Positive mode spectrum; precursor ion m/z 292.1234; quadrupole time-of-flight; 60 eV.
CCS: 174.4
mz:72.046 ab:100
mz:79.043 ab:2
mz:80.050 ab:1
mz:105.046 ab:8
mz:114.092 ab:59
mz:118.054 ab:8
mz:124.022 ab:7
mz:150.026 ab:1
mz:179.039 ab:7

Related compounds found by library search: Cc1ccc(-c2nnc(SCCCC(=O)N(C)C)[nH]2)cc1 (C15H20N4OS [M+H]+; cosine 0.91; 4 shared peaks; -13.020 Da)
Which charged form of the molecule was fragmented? [M+H]+
Formulas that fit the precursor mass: C7H16F3N5O4 (+2.4 ppm), C13H17N5OS (+2.6 ppm), C11H19FN3O3P (+4.5 ppm), C10H15F2N5O3 (+6.3 ppm), C7H17ClF3N7 (-8.5 ppm); 26 CHNOPSFCl formulas within 10 ppm
State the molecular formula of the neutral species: C13H17N5OS
Annotate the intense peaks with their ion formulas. 179.039 C7H7N4S+; 114.092 C6H12NO+; 72.046 C3H6NO+
Substructures: amide, thioether, pyridine
Deduced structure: N(C)(C)C(=O)CCCSc1n[nH]c(-c2cccnc2)n1
